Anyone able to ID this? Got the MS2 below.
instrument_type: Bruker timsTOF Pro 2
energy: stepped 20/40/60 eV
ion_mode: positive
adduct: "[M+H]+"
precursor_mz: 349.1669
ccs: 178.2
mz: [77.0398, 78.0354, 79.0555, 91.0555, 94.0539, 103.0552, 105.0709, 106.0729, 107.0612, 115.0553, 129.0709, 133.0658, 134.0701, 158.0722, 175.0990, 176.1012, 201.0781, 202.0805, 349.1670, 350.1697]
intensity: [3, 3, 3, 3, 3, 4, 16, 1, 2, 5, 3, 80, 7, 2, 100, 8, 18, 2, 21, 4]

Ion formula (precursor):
C20H21N4O2+
Which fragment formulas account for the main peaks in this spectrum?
201.0781 C10H9N4O+, 175.0990 C9H11N4+, 133.0658 C9H9O+, 115.0553 C9H7+, 105.0709 C8H9+
What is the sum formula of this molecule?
C20H20N4O2
Enter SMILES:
Cc1cc(NC(=O)CC2OCCc3ccccc32)n(-c2ccccn2)n1
